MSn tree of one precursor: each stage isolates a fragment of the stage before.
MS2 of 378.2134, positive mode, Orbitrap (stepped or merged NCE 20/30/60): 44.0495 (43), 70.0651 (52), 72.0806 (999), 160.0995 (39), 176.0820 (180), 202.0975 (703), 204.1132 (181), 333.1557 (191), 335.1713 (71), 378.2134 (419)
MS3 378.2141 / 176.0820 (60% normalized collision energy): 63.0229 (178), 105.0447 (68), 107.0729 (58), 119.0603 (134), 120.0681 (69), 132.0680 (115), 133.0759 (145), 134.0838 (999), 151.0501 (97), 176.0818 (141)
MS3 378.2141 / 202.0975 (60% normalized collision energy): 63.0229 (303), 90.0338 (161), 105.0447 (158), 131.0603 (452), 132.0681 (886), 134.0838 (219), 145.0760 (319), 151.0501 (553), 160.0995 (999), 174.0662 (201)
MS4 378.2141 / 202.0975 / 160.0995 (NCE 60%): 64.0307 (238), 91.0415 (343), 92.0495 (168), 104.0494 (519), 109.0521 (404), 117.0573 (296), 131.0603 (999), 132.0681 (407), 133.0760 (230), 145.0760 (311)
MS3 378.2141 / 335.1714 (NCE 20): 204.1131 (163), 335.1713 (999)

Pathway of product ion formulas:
C18H28N5O4+, minus C9H18N2O3 gives C9H10N3O+
C18H28N5O4+, minus C7H16N2O3 gives C11H12N3O+, minus CNO gives C10H12N2+
C18H28N5O4+, minus C2H5N gives C16H23N4O4+
1. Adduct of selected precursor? [M+H]+
2. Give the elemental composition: C18H27N5O4
3. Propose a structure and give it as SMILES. C(NC(=O)N1CCOC(C(=O)OC)C1)c1ccnc(N2CCN(C)CC2)c1
